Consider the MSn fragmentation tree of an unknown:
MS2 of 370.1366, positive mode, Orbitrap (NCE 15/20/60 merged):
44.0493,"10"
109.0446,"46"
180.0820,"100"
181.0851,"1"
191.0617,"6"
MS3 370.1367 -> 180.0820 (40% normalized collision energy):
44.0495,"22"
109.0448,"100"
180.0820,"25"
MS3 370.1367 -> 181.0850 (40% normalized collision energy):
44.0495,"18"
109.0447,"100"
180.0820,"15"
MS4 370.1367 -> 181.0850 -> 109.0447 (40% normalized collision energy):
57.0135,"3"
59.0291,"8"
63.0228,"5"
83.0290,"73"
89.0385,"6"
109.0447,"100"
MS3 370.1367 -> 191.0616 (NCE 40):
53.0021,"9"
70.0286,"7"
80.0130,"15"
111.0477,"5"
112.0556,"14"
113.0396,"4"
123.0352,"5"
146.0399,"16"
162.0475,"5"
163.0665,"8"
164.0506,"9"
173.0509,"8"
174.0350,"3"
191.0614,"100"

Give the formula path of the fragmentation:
C20H18F2N3O2+ -(C10H7FN2O)-> C10H11FNO+
C20H18F2N3O2+ -(C12H7F2)-> C8H11N3O2+
C20H18F2N3O2+ -(C10H10FNO)-> C10H8FN2O+
1. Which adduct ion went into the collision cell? [M+H]+
2. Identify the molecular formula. C20H17F2N3O2
3. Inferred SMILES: O=C(Cc1ccc(F)cc1)NCCOc1ccc(-c2ccc(F)cc2)nn1
